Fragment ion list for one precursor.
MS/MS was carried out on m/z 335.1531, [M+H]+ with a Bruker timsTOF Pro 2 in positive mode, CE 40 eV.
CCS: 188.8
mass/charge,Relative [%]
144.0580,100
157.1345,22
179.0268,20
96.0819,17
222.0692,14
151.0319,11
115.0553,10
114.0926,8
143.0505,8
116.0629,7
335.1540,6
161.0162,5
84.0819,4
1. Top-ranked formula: C18H23ClN2O2
2. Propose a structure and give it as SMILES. CN1CCC2OCCN(C(=O)C3CC3c3cccc(Cl)c3)C2C1
